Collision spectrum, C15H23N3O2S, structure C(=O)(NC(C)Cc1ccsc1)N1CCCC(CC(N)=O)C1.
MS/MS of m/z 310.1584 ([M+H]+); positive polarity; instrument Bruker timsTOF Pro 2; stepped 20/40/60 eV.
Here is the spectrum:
80.0494 / 4 = C5H6N+; 81.0701 / 7 = C6H9+; 83.0493 / 6 = C5H7O+; 84.0807 / 5 = C5H10N+; 97.0109 / 6 = C5H5S+; 108.0811 / 7 = C7H10N+; 109.0651 / 5 = C7H9O+; 124.0763 / 5 = C7H10NO+; 126.0918 / 100 = C7H12NO+; 143.1185 / 59 = C7H15N2O+; 169.0980 / 23 = C8H13N2O2+; 310.1592 / 18 = C15H24N3O2S+
CCS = 166.3
